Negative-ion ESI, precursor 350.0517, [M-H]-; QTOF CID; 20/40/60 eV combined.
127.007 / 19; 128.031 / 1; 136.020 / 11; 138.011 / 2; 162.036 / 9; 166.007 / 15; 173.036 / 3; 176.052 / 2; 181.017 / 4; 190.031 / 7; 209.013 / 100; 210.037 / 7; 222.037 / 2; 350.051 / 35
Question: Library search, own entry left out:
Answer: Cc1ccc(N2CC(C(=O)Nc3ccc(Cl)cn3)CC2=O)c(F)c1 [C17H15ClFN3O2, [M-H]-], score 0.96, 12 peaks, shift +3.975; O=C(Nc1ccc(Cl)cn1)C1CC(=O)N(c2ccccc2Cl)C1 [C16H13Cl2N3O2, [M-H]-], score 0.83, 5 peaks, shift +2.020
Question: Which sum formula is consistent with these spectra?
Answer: C16H12ClF2N3O2
Question: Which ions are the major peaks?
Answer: 210.037 C10H6F2NO2-; 209.013 C9H6ClN2O2-; 190.031 C10H5FNO2-; 181.017 C8H6ClN2O-; 166.007 C8H5ClNO-; 162.036 C9H5FNO-; 136.020 C7H3FNO-; 127.007 C5H4ClN2-
Question: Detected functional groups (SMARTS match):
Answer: amide; lactam; benzene ring; pyridine; aryl fluoride; aryl chloride
Question: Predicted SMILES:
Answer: Clc1ccc(NC(=O)C2CC(=O)N(c3ccc(F)cc3F)C2)nc1
